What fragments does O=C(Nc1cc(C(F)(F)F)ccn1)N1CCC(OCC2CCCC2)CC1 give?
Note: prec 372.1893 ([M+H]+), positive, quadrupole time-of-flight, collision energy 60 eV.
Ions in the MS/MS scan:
146.022,999 / 189.028,867 / 84.082,330 / 126.016,123 / 164.033,71 / 83.086,40 / 128.071,24 / 82.066,21
Collision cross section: 194.2
